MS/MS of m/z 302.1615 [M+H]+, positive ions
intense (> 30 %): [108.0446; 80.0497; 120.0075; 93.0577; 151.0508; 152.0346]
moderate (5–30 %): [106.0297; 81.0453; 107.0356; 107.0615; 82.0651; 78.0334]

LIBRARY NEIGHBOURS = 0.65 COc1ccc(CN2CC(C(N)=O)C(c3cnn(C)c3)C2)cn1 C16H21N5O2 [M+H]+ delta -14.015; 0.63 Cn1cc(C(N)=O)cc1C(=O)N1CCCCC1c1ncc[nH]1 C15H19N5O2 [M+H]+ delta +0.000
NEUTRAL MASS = 301.1539
CANDIDATE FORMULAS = C15H19N5O2 (+1.2 ppm), C12H23ClF3N3 (+3.2 ppm), C14H23NO6 (+5.6 ppm); 22 CHNOPSFCl formulas within 10 ppm
FORMULA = C15H19N5O2
RDBE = 9
NAME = 1-methyl-5-[2-(1H-pyrazol-3-yl)piperidine-1-carbonyl]-1H-pyrrole-3-carboxamide
SMILES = Cn1cc(C(N)=O)cc1C(=O)N1CCCCC1c1cc[nH]n1
INSTRUMENT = Bruker timsTOF Pro 2
COLLISION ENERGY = 60 eV
CCS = 166.3
